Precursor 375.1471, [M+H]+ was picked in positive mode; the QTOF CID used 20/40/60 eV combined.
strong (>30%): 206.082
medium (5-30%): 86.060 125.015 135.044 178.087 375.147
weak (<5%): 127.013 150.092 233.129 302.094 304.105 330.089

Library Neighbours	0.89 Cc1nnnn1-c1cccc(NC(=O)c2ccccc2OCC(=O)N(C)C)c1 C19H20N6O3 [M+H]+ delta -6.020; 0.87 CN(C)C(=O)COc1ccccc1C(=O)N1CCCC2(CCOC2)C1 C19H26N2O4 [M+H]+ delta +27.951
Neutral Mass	374.1397
Formula	C20H23ClN2O3
Diagnostic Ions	125.015 = chlorobenzyl
Rdbe	10
Smiles	CCN(Cc1ccccc1Cl)C(=O)c1ccccc1OCC(=O)N(C)C
